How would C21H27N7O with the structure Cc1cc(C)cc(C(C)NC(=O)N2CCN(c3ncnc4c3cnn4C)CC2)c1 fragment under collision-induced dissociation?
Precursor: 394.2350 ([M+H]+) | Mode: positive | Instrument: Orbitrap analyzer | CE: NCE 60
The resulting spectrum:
30-100% at m/z 133.1009 [C10H13+], 176.0931 [C8H10N5+].
5-30% at m/z 70.0648 [C4H8N+], 91.0539 [C7H7+], 105.0695 [C8H9+], 131.0853 [C10H11+], 167.1543, 202.1087 [C10H12N5+], 219.1354 [C10H15N6+].
0-5% at m/z 118.0773 [C9H10+], 149.0821, 245.1149 [C11H13N6O+].
